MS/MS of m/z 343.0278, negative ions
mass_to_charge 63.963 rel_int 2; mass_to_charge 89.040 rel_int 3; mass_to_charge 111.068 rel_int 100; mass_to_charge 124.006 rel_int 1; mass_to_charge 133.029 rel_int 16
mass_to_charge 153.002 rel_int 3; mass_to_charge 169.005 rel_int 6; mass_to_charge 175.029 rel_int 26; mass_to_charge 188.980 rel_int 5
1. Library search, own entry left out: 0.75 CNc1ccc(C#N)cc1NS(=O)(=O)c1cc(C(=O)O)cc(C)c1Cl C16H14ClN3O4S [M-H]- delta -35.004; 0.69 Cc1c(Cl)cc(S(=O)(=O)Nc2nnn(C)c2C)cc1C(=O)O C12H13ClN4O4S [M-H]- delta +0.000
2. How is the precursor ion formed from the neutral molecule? [M-H]-
3. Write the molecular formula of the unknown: C12H13ClN4O4S
4. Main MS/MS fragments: 188.980 C7H6ClO2S-, 175.029 C4H7N4O2S-, 169.005 C8H6ClO2-, 111.068 C4H7N4-
5. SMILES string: n1nn(C)c(C)c1NS(=O)(=O)c1cc(Cl)cc(C(=O)O)c1C
6. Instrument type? Bruker timsTOF Pro 2
7. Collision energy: 40 eV
8. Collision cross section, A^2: 166.7
